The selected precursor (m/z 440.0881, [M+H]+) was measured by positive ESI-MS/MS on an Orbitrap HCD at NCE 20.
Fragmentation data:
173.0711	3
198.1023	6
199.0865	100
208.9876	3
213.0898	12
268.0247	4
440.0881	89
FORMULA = C19H16F3N3O4S
SMILES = O=c1ccc(-c2ccccc2)nn1CCNS(=O)(=O)c1ccc(OC(F)(F)F)cc1
